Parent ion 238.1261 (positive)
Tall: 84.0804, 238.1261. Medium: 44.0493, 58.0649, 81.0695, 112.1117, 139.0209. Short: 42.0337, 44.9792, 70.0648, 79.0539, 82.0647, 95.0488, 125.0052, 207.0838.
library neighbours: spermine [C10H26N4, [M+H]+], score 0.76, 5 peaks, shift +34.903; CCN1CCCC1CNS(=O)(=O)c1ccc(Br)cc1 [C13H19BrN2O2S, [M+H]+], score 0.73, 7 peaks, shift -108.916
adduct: [M+H]+
neutral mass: 237.1187
formula: C13H19NOS
fragments: 139.0209 C7H7OS+; 112.1117 C7H14N+; 84.0804 C5H10N+; 81.0695 C6H9+; 70.0648 C4H8N+; 58.0649 C3H8N+; 44.9792 CHS+; 44.0493 C2H6N+
diagnostic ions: 70.0648 = pyrrolinium (proline/pyrrolidine immonium)
class: Aryl thioethers
smiles: CN1CCCC1CCSc1ccc(O)cc1
instrument: Orbitrap ID-X
collision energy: NCE 20/45/60 merged
